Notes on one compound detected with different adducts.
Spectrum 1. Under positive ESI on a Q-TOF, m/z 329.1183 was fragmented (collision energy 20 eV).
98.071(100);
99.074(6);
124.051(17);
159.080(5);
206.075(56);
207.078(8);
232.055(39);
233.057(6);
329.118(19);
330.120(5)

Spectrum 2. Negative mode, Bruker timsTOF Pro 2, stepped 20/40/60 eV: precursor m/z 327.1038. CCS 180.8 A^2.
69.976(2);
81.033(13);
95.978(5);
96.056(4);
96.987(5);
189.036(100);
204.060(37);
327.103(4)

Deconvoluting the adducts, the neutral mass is 328.1110 from 329.1183 as [M+H]+, 328.1111 from 327.1038 as [M-H]-.
1. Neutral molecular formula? C15H16N6OS
2. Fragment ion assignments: from the [M-H]- precursor, 204.060 C10H10N3S-; 96.056 C4H6N3-
3. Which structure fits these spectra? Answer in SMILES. CSc1cnn(-c2ccccc2)c1NC(=O)Nc1ccn(C)n1
